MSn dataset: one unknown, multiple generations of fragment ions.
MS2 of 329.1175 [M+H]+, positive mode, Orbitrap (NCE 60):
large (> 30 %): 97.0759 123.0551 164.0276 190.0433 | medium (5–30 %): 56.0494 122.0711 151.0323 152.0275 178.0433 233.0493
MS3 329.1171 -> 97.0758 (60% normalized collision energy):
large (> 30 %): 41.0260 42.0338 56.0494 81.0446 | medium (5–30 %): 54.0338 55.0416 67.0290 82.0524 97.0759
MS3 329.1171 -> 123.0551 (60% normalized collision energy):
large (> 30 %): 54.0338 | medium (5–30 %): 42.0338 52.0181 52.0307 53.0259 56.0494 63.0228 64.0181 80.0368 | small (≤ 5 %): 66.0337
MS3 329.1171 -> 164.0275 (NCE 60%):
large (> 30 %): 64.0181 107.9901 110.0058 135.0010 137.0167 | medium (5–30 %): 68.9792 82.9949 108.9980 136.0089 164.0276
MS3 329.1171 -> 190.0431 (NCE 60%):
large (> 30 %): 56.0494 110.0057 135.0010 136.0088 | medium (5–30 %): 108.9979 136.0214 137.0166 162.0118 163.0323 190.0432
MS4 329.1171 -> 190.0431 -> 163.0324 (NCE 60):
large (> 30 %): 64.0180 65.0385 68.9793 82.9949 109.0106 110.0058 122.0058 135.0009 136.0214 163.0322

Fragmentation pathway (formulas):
C15H17N6OS+ -(C10H8N4OS)-> C5H9N2+
C15H17N6OS+ -(C9H10N4S)-> C6H7N2O+
C15H17N6OS+ -(C8H11N3O)-> C7H6N3S+
C15H17N6OS+ -(C6H9N3O)-> C9H8N3S+ -(CHN)-> C8H7N2S+
Molecular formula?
C15H16N6OS
Assigned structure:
C(=O)(NC1CN(c2ncnc3ccsc23)C1)c1cc(C)nn1C
